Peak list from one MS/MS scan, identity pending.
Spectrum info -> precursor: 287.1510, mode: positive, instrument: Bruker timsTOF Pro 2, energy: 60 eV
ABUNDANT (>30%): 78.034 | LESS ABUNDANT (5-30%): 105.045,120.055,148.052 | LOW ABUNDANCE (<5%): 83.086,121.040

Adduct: [M+H]+. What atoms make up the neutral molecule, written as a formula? C15H18N4O2. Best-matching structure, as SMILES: CC1(C)CC(C(=O)NCc2nc(-c3ccccn3)no2)C1.
